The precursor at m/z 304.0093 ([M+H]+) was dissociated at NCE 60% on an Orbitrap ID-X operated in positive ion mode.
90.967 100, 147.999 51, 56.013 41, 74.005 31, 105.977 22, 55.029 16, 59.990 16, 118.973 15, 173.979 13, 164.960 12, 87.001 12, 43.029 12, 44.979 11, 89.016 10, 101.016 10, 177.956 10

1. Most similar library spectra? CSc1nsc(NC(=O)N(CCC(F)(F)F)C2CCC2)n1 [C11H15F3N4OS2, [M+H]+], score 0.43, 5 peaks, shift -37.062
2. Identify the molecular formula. C7H9N7OS3
3. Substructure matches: amide, thioether
4. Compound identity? N-[5-(methylsulfanyl)-1,3,4-thiadiazol-2-yl]-2-[(1-methyl-1H-tetrazol-5-yl)sulfanyl]acetamide
5. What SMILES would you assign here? CSc1nnc(NC(=O)CSc2nnnn2C)s1
